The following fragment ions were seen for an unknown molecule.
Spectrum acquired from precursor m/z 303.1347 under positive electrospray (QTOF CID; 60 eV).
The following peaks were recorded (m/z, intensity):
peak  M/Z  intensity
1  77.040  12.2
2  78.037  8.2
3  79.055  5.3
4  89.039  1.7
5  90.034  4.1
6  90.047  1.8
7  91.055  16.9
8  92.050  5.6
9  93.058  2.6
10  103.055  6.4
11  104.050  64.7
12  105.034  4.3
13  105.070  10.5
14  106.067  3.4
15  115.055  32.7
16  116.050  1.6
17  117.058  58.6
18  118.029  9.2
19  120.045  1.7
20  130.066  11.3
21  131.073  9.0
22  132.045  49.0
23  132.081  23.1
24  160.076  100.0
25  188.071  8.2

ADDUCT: [M+H]+
FORMULA: C16H18N2O4
SMILES: O=C(O)C1CCN(C(=O)c2cccc(N3CCCC3=O)c2)C1
NAME: 1-[3-(2-oxopyrrolidin-1-yl)benzoyl]pyrrolidine-3-carboxylic acid
